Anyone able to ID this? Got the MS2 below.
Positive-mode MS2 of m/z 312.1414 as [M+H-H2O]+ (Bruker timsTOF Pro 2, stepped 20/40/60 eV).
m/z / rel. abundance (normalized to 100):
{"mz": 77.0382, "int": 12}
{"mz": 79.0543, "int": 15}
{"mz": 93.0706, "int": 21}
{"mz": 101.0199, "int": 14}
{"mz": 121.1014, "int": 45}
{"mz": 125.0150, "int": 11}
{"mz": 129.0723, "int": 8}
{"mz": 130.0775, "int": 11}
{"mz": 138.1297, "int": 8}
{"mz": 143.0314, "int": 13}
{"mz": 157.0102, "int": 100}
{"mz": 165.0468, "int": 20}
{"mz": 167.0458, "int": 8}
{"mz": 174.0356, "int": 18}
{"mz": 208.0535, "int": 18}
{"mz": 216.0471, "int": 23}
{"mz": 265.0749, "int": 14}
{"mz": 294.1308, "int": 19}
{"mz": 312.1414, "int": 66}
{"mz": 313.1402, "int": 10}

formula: C16H21F2NO4
smiles: O=C(NC(CO)C(O)C1CCCCC1)c1ccc(O)c(F)c1F
name: N-(1-cyclohexyl-1,3-dihydroxypropan-2-yl)-2,3-difluoro-4-hydroxybenzamide
